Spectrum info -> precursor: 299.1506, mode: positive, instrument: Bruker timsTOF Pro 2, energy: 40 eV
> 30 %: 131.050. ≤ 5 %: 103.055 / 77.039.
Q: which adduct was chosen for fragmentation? [M+H]+. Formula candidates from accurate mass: C13H27FO2S2 (-1.1 ppm), C16H18N4O2 (+1.2 ppm), C10H24Cl2N6 (-2.1 ppm), C15H22O6 (+5.7 ppm), C12H26O6S (-5.7 ppm); 27 CHNOPSFCl formulas within 10 ppm. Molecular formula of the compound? C16H18N4O2. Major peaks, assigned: 131.050 C9H7O+, 103.055 C8H7+. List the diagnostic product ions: 77.039 = phenyl. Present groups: tertiary amine; benzene ring; morpholine; furan. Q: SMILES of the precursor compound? Cn1cnnc1C1CN(Cc2cc3ccccc3o2)CCO1.
